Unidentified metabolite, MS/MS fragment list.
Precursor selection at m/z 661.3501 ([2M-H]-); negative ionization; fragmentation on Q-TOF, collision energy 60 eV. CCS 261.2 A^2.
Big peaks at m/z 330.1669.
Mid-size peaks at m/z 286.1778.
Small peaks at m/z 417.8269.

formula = C19H25NO4
name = rac-(2R,3R,5R)-3-methyl-5-{[1-(3-methylphenyl)cyclopentyl]carbamoyl}oxolane-2-carboxylic acid
smiles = Cc1cccc(C2(NC(=O)C3CC(C)C(C(=O)O)O3)CCCC2)c1
